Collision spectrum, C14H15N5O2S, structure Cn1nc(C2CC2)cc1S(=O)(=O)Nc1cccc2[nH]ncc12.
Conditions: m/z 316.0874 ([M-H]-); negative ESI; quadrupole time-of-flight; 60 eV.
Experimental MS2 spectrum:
(77.965 13) (NO2S-) | (103.030 8) (C6H3N2-) | (104.037 49) (C6H4N2-) | (121.077 37) (C7H9N2-) | (122.047 15) |
(130.041 17) (C7H4N3-) | (131.048 100) | (195.054 8)
